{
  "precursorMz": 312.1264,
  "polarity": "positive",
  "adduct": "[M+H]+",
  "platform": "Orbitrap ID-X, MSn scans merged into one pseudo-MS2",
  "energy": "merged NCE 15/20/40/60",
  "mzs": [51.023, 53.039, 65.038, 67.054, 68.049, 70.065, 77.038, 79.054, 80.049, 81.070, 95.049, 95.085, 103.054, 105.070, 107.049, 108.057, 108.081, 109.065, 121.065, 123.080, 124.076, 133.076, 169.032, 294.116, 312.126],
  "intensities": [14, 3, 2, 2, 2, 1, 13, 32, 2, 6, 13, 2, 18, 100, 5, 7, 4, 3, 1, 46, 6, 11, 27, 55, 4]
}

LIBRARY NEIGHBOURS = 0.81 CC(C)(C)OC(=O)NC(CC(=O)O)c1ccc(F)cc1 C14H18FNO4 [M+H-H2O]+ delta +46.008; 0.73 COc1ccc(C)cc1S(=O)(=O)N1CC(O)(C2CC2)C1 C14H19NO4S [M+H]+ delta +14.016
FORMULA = C15H21NO4S
FRAGMENTS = 294.116 C15H20NO3S+; 105.070 C8H9+; 79.054 C6H7+
NEUTRAL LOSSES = H2O (water) to 294.116
DIAGNOSTIC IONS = 77.038 = phenyl
SMILES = c1(C)ccc(C)c(S(=O)(=O)N2CCCC2CCC(=O)O)c1
